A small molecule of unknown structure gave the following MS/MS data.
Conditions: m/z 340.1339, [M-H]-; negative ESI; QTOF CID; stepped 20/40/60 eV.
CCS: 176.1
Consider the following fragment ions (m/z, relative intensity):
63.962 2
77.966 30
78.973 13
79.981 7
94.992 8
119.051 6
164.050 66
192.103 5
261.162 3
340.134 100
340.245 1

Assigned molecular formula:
C15H23N3O4S
Which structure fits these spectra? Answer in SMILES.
CCOc1ccc(CCC(=O)N2CCN(S(N)(=O)=O)CC2)cc1
